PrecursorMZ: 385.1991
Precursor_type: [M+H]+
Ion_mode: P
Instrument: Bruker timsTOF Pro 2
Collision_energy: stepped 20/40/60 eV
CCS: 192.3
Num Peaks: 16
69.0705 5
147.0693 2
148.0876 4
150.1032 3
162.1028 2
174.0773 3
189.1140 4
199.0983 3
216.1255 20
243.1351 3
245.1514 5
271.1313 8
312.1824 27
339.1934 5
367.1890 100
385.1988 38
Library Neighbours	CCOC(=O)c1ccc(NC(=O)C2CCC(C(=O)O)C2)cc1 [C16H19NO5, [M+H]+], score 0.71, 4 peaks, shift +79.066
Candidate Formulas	C14H27F3N6OS (-0.2 ppm), C18H32Cl2F2N2 (+2.0 ppm), C19H24N6O3 (+2.2 ppm), C14H25ClN10O (+4.4 ppm), C13H29FN6O4S (-9.6 ppm); 75 CHNOPSFCl formulas within 10 ppm
Formula	C19H24N6O3
Fragments	367.1890 C19H23N6O2+, 271.1313 C13H15N6O+, 216.1255 C11H14N5+
Smiles	[nH]1cc(NC(=O)C2CCCC2)c(C2CCCN(c3cnc(C(=O)O)cn3)C2)n1
